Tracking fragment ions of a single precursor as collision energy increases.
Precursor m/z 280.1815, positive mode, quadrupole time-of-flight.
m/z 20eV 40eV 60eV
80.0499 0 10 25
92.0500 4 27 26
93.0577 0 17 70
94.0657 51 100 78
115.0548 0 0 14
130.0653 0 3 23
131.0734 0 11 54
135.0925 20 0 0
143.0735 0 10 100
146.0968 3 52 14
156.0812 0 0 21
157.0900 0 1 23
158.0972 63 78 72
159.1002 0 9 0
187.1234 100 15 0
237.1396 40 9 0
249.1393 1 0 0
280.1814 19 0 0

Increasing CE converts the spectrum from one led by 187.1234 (C12H15N2+) to one led by 143.0735 (C10H9N+).
adduct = [M+H]+
formula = C18H21N3
smiles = Cc1ccc2[nH]c(CN(C)Cc3cccnc3)cc2c1C
name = [(4,5-dimethyl-1H-indol-2-yl)methyl](methyl)[(pyridin-3-yl)methyl]amine
